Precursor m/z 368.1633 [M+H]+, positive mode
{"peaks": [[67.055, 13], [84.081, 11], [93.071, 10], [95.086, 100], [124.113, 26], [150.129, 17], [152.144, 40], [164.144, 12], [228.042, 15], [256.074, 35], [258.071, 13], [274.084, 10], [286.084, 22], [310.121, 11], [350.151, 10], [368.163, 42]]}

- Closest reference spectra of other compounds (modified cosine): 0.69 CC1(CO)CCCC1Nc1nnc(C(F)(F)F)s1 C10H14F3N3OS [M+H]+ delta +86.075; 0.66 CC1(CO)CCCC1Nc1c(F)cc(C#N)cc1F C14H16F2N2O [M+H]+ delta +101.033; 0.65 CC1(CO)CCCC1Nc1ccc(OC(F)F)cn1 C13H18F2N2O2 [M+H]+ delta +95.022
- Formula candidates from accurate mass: C19H26ClNO4 (+2.7 ppm), C11H23FN7O4P (+7.4 ppm), C17H25ClF3NO2 (+9.3 ppm); 72 CHNOPSFCl formulas within 10 ppm
- Provide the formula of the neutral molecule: C19H26ClNO4
- Label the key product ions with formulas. 256.074 C12H15ClNO3+, 152.144 C10H18N+, 95.086 C7H11+
- Enter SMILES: OC(=O)c1ccc(OCCN2CC(C)OC3(CCCCC3)C2)c(Cl)c1
- So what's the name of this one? 3-chloro-4-(2-{2-methyl-1-oxa-4-azaspiro[5.5]undecan-4-yl}ethoxy)benzoic acid
- Which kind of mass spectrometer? Bruker timsTOF Pro 2
- Collision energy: 40 eV
- Collision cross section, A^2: 188.7
